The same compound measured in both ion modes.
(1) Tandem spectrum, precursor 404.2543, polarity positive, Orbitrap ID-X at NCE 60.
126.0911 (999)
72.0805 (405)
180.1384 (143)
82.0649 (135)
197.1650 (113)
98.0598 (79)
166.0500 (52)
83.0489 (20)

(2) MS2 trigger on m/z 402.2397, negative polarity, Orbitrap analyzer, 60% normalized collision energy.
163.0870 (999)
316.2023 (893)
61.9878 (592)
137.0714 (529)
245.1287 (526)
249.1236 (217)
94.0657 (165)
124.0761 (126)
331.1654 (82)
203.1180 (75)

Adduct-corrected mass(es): 403.2470 from 404.2543 as [M+H]+; 403.2470 from 402.2397 as [M-H]-.
formula	C22H33N3O4
fragments	from the [M-H]- precursor, 316.2023 C18H26N3O2-; 249.1236 C13H17N2O3-; 245.1287 C14H17N2O2-; 163.0870 C9H11N2O-; 137.0714 C7H9N2O-
smiles	Cc1[nH]c(C(=O)N2CCC(CC(=O)N3CCCC3)CC2)c(C)c1C(=O)OC(C)C
name	PROPAN-2-YL 2,4-DIMETHYL-5-{4-[2-OXO-2-(PYRROLIDIN-1-YL)ETHYL]PIPERIDINE-1-CARBONYL}-1H-PYRROLE-3-CARBOXYLATE
